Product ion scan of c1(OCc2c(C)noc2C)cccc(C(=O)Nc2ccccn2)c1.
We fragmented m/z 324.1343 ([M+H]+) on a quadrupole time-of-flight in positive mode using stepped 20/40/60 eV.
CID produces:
78.0346 ... 9 [C5H4N+]
92.0263 ... 2
93.0342 ... 20 [C6H5O+]
94.0532 ... 5 [C5H6N2+]
110.0608 ... 12 [C6H8NO+]
121.0294 ... 62 [C7H5O2+]
185.0720 ... 6 [C11H9N2O+]
186.0791 ... 4 [C11H10N2O+]
188.0718 ... 3 [C11H10NO2+]
196.0638 ... 3 [C12H8N2O+]
197.0720 ... 21 [C12H9N2O+]
214.0748 ... 11 [C12H10N2O2+]
215.0823 ... 16 [C12H11N2O2+]
230.0816 ... 27 [C13H12NO3+]
306.1240 ... 15 [C18H16N3O2+]
324.1347 ... 100 [C18H18N3O3+]
